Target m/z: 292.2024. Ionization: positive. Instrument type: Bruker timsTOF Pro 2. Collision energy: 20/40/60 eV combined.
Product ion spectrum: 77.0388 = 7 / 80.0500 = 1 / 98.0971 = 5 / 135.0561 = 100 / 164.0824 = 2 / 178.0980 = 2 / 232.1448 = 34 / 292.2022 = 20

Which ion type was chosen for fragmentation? [M+H]+. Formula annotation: C16H25N3O2. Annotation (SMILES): CCCOC1CCCN(C(=O)c2n[nH]c3c2CCC3)CC1. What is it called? 1-{1H,4H,5H,6H-cyclopenta[c]pyrazole-3-carbonyl}-4-propoxyazepane.
